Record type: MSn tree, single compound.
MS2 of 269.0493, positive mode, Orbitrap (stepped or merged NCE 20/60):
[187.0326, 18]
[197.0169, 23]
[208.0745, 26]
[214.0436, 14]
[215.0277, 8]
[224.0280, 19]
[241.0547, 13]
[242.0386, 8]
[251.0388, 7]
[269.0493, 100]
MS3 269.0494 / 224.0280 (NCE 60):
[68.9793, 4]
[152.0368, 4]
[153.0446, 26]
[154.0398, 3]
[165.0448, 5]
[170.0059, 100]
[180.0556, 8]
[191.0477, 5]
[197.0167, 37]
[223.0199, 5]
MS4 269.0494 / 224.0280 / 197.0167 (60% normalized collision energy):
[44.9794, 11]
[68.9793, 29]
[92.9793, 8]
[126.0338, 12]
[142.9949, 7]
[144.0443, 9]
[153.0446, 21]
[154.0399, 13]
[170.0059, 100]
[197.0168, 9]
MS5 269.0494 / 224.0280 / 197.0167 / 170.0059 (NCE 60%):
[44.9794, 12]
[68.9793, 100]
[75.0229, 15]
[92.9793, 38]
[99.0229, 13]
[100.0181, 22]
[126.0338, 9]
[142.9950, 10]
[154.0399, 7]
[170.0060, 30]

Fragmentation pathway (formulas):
C13H9N4OS+, minus CH3NO gives C12H6N3S+, minus CHN gives C11H5N2S+, minus CHN gives C10H4NS+
Question: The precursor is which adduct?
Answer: [M+H]+
Question: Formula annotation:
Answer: C13H8N4OS
Question: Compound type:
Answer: Benzothiazoles
Question: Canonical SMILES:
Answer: [nH]1cncc1C=C1C(=O)Nc2ccc3ncsc3c21
